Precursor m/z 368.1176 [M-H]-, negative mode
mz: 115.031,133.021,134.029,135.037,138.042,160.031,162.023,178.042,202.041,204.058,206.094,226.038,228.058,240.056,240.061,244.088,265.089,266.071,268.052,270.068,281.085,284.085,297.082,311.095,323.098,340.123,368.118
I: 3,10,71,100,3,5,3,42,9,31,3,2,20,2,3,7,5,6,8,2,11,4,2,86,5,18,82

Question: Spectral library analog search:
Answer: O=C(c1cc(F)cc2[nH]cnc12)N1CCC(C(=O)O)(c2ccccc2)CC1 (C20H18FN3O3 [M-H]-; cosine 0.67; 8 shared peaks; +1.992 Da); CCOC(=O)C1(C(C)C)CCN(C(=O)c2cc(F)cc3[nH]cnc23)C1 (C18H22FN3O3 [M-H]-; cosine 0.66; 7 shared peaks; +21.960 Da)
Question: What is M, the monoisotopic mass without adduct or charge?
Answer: 369.1237
Question: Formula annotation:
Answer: C18H16FN5O3
Question: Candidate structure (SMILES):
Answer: CNC(=O)c1ncoc1C1C2CC1N(C(=O)c1cc(F)cc3[nH]cnc13)C2
Question: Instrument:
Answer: Bruker timsTOF Pro 2
Question: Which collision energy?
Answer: stepped 20/40/60 eV
Question: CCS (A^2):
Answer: 177.5
